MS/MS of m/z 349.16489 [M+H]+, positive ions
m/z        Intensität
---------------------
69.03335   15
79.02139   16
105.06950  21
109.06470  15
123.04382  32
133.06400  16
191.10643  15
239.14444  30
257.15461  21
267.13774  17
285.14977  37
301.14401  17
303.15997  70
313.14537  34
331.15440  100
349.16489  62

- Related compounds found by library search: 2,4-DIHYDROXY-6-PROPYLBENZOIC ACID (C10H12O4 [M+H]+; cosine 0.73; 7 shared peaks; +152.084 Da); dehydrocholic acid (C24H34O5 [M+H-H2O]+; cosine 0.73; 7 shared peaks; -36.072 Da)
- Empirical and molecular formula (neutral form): C19H24O6
- Fragment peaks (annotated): 331.15440 C19H23O5+, 313.14537 C19H21O4+, 303.15997 C18H23O4+, 285.14977 C18H21O3+, 123.04382 C7H7O2+
- Structural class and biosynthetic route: Terpenoids > Triterpenoids > Quassinoids
- Elucidated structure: CC1=CC(=O)C(O)C2(C)C1CC(=O)C1(C)C3C(=O)OC(C3C)C(O)C12
- Name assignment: Eurycomalactone
- Genus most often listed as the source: Eurycoma
- Which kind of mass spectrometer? Orbitrap ID-X
- Collision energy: merged NCE 20/30/60
